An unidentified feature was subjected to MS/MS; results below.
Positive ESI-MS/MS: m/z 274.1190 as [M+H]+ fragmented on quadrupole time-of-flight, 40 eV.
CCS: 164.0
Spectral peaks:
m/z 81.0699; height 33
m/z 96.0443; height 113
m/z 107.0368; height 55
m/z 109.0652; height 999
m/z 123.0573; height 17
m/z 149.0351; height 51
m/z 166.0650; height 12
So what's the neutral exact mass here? 273.1113. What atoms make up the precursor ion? C14H16N3O3+. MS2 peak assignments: 149.0351 C7H5N2O2+; 109.0652 C7H9O+; 107.0368 C6H5NO+; 81.0699 C6H9+. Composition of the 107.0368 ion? C6H5NO+. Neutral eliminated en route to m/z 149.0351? C7H11NO. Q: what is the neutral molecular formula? C14H15N3O3. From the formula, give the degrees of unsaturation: 9. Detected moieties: aniline nitrogen, furan. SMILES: Cc1cc(CNc2nnc(-c3ccoc3C)o2)c(C)o1.
